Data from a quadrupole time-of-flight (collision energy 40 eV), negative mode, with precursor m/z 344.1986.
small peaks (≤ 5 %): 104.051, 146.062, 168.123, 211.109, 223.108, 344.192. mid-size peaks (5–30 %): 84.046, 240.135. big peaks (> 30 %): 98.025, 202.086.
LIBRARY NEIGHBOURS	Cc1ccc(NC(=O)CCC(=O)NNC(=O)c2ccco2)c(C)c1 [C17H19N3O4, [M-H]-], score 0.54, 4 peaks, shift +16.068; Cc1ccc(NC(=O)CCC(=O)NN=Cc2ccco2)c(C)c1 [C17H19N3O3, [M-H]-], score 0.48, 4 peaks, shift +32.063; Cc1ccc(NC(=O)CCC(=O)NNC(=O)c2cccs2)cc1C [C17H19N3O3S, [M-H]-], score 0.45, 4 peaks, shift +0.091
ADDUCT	[M-H]-
FORMULA	C19H27N3O3
SMILES	Cc1ccccc1CNC(=O)C1CC(=O)N(CCN2CCOCC2)C1
